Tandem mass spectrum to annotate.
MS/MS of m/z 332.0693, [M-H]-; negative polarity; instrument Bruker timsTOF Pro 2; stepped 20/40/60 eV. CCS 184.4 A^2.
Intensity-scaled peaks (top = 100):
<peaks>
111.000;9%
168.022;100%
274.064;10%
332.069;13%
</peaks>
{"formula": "C17H16ClNO4", "smiles": "CN(Cc1ccc(OCC(=O)O)cc1)C(=O)c1ccccc1Cl"}
